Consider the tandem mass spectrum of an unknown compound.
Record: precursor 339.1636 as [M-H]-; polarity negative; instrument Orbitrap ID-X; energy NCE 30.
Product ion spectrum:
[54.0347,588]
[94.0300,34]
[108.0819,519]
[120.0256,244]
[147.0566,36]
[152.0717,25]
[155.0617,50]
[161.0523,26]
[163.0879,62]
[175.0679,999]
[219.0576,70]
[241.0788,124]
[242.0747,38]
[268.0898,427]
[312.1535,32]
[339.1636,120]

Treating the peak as [M-H]- leaves a neutral of 339.1636 + 1.0073 = 340.1709 Da.
How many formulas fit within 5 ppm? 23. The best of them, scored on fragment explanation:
C16H22F2N4O2 -0.6 ppm, 83%
C17H26FN2O2P -2.1 ppm, 82%
C13H29ClN4O2S +2.7 ppm, 92%
C19H21FN4O +2.8 ppm, 99%
C9H19F3N10O +3.9 ppm, 86%
We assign C19H21FN4O, which fits the MS/MS peaks best (+2.8 ppm; RDBE = 11).
Observed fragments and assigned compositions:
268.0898 C15H11FN3O-, loss of pyrrolidine (C4H9N)
241.0788 C14H10FN2O-, loss of C5H10N2
219.0576 C14H7N2O-, loss of C5H13FN2
175.0679 C10H8FN2-, loss of C9H12N2O
163.0879 C9H11N2O-, loss of C10H9FN2
108.0819 C7H10N-, loss of C12H10FN3O
54.0347 C3H4N-, loss of C16H16FN3O
Formula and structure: C19H21FN4O; Cn1nc(-c2ccc(F)cc2)cc1C(=O)NCC#CCN1CCCC1
